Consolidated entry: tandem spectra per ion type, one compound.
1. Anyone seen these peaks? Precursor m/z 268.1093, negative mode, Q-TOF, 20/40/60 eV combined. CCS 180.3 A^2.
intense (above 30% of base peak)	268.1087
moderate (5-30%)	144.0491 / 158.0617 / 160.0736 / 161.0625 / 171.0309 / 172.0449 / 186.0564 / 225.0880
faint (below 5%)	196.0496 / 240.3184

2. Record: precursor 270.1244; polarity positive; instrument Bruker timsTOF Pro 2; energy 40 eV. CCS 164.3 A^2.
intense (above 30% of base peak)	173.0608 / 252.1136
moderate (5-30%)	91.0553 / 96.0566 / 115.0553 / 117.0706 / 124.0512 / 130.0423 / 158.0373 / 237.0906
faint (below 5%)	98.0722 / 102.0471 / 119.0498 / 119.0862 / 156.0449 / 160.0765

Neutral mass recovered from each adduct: 269.1166 from 268.1093 as [M-H]-, 269.1171 from 270.1244 as [M+H]+.
1. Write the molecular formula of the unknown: C15H15N3O2
2. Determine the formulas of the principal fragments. from the [M+H]+ precursor, 252.1136 C15H14N3O+; 237.0906 C14H11N3O+; 173.0608 C11H9O2+; 124.0512 C5H6N3O+; 91.0553 C7H7+
3. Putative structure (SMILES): CCc1ccc2occ(C(=O)Nc3ccn(C)n3)c2c1
